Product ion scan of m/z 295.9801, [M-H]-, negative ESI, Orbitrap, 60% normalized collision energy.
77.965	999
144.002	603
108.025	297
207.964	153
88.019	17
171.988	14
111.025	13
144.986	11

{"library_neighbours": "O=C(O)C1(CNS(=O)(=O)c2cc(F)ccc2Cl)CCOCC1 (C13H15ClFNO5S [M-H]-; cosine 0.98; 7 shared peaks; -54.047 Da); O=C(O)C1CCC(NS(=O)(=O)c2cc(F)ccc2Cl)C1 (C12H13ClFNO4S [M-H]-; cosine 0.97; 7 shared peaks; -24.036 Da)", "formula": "C9H9ClFNO5S", "smiles": "O=C(O)C(O)CNS(=O)(=O)c1cc(F)ccc1Cl", "name": "(2S)-3-(2-chloro-5-fluorobenzenesulfonamido)-2-hydroxypropanoic acid"}
